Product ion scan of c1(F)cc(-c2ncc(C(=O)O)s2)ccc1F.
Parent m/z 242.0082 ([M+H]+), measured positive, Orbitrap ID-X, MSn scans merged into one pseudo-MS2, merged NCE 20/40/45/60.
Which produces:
<mz_array>56.9793 57.9871 58.9949 63.0229 140.0306 156.9918 196.0024 198.0184 242.0081</mz_array>
<intensity_array>0.04 0.05 0.66 0.04 0.07 0.26 0.04 0.70 1.00</intensity_array>
